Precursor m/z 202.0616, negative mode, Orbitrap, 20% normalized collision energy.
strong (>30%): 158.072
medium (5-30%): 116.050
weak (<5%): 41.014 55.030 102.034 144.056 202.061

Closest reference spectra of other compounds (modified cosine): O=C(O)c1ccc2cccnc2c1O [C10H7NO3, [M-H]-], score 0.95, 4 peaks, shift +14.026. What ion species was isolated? [M-H]-. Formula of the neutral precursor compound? C10H9N3O2. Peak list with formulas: 158.072 C9H8N3-. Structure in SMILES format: O=C(O)Cn1cnc(-c2ccccc2)n1.
